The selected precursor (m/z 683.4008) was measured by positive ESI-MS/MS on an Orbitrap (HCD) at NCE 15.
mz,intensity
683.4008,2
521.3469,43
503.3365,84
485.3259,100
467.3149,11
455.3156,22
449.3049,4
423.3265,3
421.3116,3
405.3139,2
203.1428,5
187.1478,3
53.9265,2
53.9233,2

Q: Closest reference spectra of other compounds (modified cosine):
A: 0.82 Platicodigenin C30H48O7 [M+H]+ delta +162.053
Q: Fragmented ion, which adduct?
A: [M+H]+
Q: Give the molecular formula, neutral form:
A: C36H58O12
Q: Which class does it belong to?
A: Steroids and steroid derivatives
Q: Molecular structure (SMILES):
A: CC1(C)CCC2(C(=O)O)C(O)CC3(C)C(=CCC4C5(C)CC(O)C(OC6OC(CO)C(O)C(O)C6O)C(CO)(CO)C5CCC43C)C2C1
